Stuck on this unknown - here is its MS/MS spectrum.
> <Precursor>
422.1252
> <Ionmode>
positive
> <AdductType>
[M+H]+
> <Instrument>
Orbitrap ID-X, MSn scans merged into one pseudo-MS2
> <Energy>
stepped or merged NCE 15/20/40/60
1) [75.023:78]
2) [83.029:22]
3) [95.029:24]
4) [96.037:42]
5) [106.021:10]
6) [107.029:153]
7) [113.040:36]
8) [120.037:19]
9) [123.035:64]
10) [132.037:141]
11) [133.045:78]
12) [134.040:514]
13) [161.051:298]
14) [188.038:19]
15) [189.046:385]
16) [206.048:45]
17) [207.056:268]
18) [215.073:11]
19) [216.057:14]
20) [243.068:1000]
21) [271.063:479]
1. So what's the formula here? C21H16FN5O4
2. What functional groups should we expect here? amide; benzene ring; pyrazole; aryl fluoride
3. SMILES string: O=C(Cn1ncn2nc(-c3ccc(F)cc3)cc2c1=O)Nc1ccc2c(c1)OCCO2
